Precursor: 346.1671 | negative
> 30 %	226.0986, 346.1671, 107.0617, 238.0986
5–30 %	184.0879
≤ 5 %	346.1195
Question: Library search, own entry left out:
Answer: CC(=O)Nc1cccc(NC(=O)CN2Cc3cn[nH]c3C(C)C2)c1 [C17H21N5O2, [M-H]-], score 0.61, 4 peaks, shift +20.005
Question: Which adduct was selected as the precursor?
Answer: [M-H]-
Question: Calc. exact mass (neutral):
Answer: 347.1746
Question: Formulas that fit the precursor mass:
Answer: C20H21N5O (-0.7 ppm), C14H26ClF4N3 (-2.2 ppm), C13H27F2NO7 (-3.4 ppm), C9H24ClF2N9O (-4.8 ppm); 20 CHNOPSFCl formulas within 5 ppm
Question: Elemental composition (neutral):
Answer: C20H21N5O
Question: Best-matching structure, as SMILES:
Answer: Cc1cccc(-c2nnc3n2CC(C(=O)Nc2cc(C)ccn2)CC3)c1
Question: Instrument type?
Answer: Orbitrap ID-X
Question: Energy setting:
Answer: 20% (normalized)
